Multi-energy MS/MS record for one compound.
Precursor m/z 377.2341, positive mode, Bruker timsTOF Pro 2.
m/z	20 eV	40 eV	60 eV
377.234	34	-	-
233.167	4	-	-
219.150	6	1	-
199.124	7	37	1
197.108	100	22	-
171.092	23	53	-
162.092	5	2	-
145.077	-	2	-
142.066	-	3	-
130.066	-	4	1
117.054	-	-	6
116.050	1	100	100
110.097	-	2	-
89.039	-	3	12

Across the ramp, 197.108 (C13H13N2+) is the base peak at the low end and 116.050 (C8H6N+) at the high end.
Q: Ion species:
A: [M+H]+
Q: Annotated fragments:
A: 199.124 C13H15N2+; 197.108 C13H13N2+; 171.092 C11H11N2+; 116.050 C8H6N+; 89.039 C7H5+
Q: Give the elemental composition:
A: C23H28N4O
Q: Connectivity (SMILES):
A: N#Cc1ccc(CN2CCC(NC3CCCOC3c3ccncc3)CC2)cc1
Q: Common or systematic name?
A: 4-[(4-{[(2R,3S)-2-(pyridin-4-yl)oxan-3-yl]amino}piperidin-1-yl)methyl]benzonitrile
